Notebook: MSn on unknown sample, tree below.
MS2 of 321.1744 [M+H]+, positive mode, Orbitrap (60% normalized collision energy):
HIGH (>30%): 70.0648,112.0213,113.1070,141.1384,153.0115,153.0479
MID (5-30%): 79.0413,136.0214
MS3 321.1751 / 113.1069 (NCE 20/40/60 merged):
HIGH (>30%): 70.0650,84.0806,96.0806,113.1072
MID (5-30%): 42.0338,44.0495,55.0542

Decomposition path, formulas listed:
C16H25N4OS+, minus C10H12N2OS gives C6H13N2+
{"formula": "C16H24N4OS", "smiles": "n1sc(NC2CC2)c(C(=O)N2CCC(N3CCCC3)C2)c1C"}
